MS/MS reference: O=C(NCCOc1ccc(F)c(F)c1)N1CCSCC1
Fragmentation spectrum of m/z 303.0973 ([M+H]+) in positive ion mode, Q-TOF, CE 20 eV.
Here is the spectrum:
HIGH (above 30% of base peak): m/z 104.0533, 130.0325
MID (5-30%): m/z 303.0978, 106.0493
LOW (below 5%): m/z 76.0214, 173.0747, 132.0288
